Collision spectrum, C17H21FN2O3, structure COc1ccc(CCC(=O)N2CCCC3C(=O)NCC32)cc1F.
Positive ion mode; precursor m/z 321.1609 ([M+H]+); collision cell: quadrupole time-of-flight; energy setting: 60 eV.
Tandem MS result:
# S > 30 %
139.0557
# M 5–30 %
77.0391 96.0390 96.0810 105.0338 109.0454 124.0761 141.1027
# W ≤ 5 %
80.0501 91.0547 98.0600 124.0319
Collision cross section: 162.0
